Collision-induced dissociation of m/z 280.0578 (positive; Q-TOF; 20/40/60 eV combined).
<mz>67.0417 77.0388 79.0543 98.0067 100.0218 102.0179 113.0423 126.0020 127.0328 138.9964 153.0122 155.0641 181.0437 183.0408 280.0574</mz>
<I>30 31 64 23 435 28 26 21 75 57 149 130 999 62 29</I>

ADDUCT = [M+H]+
FORMULA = C12H13N3OS2
GROUPS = urea; thiophene; thiazole
SMILES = O=C(Nc1ccsc1)Nc1nc2c(s1)CCCC2
